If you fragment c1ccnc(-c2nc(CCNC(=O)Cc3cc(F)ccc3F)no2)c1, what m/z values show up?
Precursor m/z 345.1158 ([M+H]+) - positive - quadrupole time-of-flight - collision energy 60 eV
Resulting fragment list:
78.034 100 C5H4N+
101.020 2
105.045 7
106.029 11
127.036 36 C7H5F2+
162.066 5 C8H8N3O+
173.083 7 C9H9N4+
174.067 4 C9H8N3O+
